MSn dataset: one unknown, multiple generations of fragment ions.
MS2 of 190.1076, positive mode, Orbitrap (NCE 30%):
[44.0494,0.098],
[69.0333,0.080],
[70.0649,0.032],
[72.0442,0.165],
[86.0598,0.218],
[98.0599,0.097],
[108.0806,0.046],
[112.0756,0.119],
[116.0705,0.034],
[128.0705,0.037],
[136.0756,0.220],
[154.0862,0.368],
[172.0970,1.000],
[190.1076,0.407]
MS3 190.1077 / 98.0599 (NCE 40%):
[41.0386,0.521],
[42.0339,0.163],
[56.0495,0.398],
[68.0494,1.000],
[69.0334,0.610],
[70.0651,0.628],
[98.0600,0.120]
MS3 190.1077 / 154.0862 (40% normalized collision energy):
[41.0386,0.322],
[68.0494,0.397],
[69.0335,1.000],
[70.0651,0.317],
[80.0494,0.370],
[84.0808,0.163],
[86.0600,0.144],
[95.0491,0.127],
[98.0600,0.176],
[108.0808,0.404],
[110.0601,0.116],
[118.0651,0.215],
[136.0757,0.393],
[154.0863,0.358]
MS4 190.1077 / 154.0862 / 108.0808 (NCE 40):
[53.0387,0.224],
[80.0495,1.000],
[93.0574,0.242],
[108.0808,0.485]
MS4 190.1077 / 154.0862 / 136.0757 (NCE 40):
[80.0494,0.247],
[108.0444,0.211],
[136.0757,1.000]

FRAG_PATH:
C8H16NO4+, minus C3H8O3 gives C5H8NO+
C8H16NO4+, minus H4O2 gives C8H12NO2+, minus CH2O2 gives C7H10N+
C8H16NO4+, minus H4O2 gives C8H12NO2+, minus H2O gives C8H10NO+
Q: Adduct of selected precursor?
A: [M+H]+
Q: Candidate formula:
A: C8H15NO4
Q: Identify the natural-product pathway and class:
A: Alkaloids; Lysine alkaloids; Indolizidine alkaloids
Q: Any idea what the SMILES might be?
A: OC1CN2CCC(O)C2C(O)C1O
Q: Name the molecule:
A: castanospermine
Q: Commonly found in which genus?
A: Castanospermum
